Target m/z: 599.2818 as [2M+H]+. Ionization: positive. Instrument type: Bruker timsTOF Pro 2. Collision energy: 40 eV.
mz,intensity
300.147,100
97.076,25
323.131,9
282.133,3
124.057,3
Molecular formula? C15H17N5O2. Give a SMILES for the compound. c1c(NC(=O)c2cn(C)nc2C)cccc1N1CCNC1=O.
